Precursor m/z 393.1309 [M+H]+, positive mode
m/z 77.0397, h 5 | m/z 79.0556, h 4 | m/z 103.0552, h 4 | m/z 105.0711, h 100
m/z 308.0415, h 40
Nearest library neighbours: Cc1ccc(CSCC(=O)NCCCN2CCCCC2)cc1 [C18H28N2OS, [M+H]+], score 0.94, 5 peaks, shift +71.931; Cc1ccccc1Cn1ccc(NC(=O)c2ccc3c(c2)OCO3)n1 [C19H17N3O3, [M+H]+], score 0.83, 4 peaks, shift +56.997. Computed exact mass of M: 392.1228. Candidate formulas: C19H24N2O3S2 (+2.0 ppm), C20H17FN6S (+4.3 ppm), C11H27Cl2N6O3P (-5.9 ppm); 160 CHNOPSFCl formulas within 10 ppm. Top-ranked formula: C19H24N2O3S2. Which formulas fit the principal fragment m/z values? 308.0415 C14H14NO3S2+; 105.0711 C8H9+; 103.0552 C8H7+; 79.0556 C6H7+; 77.0397 C6H5+. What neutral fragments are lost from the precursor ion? C5H11N (piperidine) to 308.0415. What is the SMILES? CN(Cc1ccccc1C)C(=O)c1sccc1S(=O)(=O)N1CCCCC1. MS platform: Bruker timsTOF Pro 2. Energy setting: stepped 20/40/60 eV. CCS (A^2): 186.4.
